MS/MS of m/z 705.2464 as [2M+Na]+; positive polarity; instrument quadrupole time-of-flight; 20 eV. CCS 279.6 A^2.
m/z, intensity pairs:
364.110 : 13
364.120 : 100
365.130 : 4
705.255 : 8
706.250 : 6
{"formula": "C17H16FN5O2"}
